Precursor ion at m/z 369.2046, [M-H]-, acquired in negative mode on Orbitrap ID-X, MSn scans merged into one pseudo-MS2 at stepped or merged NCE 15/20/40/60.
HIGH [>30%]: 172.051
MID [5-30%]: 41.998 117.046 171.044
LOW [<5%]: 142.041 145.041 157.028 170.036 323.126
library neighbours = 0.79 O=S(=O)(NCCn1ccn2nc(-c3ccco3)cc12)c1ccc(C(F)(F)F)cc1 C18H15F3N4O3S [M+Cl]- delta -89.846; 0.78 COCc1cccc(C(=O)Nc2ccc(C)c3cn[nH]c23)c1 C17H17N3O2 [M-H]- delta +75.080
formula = C19H26N6O2
fragments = 172.051 C9H6N3O-, 171.044 C9H5N3O-, 41.998 CNO-
smiles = CCN1CCN(C2CCN(C(=O)Nc3ccc(C)c4cn[nH]c34)CC2)C1=O
